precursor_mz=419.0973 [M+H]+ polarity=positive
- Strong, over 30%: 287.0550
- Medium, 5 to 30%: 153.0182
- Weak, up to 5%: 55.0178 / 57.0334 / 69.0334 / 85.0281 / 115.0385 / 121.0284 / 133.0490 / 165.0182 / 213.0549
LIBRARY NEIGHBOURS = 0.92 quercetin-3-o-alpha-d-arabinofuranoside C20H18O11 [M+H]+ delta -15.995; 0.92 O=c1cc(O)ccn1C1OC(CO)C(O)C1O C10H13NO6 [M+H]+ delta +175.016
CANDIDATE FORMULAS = C20H18O10 (+0.1 ppm), C23H19N2O2PS (-1.1 ppm), C17H18F3N2O5P (-1.2 ppm), C10H20Cl2F4N6O3 (-2.4 ppm); 130 CHNOPSFCl formulas within 5 ppm
FORMULA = C20H18O10
PRECURSOR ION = C20H19O10+
FRAGMENTS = 287.0550 C15H11O6+, 153.0182 C7H5O4+, 57.0334 C3H5O+
DIAGNOSTIC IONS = 153.0182 = flavonoid A-ring RDA ion (1,3A+)
NP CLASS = Shikimates and Phenylpropanoids; Flavonoids; Flavonols
SMILES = O=c1c(OC2OC(CO)C(O)C2O)c(-c2ccc(O)cc2)oc2cc(O)cc(O)c12
NAME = Juglanin
INSTRUMENT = Orbitrap ID-X
COLLISION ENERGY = merged NCE 15/20/60
